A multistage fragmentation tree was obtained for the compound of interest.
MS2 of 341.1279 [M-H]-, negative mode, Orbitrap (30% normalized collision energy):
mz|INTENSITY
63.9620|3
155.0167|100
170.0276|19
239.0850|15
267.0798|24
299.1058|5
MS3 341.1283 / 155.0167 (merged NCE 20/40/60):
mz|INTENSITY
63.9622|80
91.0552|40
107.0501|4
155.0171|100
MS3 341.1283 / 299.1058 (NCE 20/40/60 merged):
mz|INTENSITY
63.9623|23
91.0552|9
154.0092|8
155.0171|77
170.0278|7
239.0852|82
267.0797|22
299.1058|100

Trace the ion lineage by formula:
C14H21N4O4S-, minus C7H14N4O2 gives C7H7O2S-
C14H21N4O4S-, minus CH2N2 gives C13H19N2O4S-
FORMULA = C14H22N4O4S
CLASS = Organic acids and derivatives > Carboxylic acids and derivatives > Amino acids, peptides, and analogues
SMILES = COC(=O)C(CCCN=C(N)N)NS(=O)(=O)c1ccc(C)cc1
NAME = Tame
